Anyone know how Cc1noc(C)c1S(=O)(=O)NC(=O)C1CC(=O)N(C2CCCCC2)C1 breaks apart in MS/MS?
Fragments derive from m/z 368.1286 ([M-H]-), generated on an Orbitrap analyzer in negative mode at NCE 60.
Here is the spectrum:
**above 30% of base peak** 41.998 [CNO-],98.024 [C4H4NO2-],138.043 [C6H6N2O2-]
**5-30%** 123.019 [C5H3N2O2-],139.051 [C6H7N2O2-],209.129 [C11H17N2O2-],70.029 [C3H4NO-],96.032 [C4H4N2O-],97.017 [C4H3NO2-]
